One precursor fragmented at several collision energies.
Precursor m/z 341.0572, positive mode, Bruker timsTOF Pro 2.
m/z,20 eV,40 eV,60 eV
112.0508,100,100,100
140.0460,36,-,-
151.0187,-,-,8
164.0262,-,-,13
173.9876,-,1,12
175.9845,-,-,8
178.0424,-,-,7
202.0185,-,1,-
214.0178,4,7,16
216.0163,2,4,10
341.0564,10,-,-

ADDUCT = [M+H]+
FORMULA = C14H14Cl2N4O2
NAME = 1-[2-(7,8-dichloro-1,2,3,4-tetrahydroquinolin-1-yl)-2-oxoethyl]-4-methyl-4,5-dihydro-1H-1,2,4-triazol-5-one
SMILES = Cn1cnn(CC(=O)N2CCCc3ccc(Cl)c(Cl)c32)c1=O
